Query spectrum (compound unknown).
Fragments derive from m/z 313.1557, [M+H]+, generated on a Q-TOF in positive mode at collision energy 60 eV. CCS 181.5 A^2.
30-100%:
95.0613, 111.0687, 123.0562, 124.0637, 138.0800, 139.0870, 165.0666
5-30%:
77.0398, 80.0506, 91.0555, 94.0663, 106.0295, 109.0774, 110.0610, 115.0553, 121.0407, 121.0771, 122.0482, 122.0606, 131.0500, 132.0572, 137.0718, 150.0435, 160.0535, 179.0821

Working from [M+H]+: M = 313.1557 - 1.0073 = 312.1484 Da.
37 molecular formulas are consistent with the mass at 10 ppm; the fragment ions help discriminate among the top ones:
C15H21FN2O4 -0.4 ppm, 100%
C11H20N8OS +1.1 ppm, 100%
C18H20N2O3 +3.3 ppm, 100%
Equal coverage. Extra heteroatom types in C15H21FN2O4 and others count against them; C18H20N2O3 stands (+3.3 ppm, RDBE 10).
Can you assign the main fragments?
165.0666 C8H9N2O2+, loss of C10H12O
139.0870 C7H11N2O+, loss of C11H10O2
138.0800 C7H10N2O+, loss of C11H11O2
131.0500 C9H7O+, loss of C9H14N2O2
124.0637 C6H8N2O+, loss of C12H13O2
123.0562 C6H7N2O+, loss of C12H14O2
115.0553 C9H7+, loss of C9H14N2O3
95.0613 C5H7N2+, loss of C13H14O3
91.0555 C7H7+, loss of C11H14N2O3; benzyl/tropylium
Spectrum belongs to N-(1,4-dimethyl-6-oxo-1,6-dihydropyridin-3-yl)-2-(2-methoxyphenyl)cyclopropane-1-carboxamide (C18H20N2O3); structure given as COc1ccccc1C1CC1C(=O)Nc1cn(C)c(=O)cc1C.
